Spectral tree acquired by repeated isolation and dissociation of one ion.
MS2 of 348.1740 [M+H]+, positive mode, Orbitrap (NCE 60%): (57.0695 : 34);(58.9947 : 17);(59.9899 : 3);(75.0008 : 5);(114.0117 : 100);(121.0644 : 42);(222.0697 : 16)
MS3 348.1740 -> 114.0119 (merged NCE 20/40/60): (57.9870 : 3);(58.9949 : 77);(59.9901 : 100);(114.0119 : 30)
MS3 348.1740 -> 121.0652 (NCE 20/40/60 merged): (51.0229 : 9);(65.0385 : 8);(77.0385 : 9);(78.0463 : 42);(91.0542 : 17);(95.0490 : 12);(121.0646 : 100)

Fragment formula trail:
C18H26N3O2S+ -(C15H22O2)-> C3H4N3S+
C18H26N3O2S+ -(C10H17N3OS)-> C8H9O+
- Which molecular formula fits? C18H25N3O2S
- Identify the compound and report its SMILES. CCCCC(CC)C(=O)Nc1nnc(Cc2ccc(OC)cc2)s1
